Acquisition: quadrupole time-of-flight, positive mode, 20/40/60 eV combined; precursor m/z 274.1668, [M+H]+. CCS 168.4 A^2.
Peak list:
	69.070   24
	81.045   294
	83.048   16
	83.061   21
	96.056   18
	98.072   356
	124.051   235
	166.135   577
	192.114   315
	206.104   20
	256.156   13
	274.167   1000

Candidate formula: C14H19N5O. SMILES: Cn1nc(C2CCCC2)cc1NC(=O)Cc1ccn[nH]1.
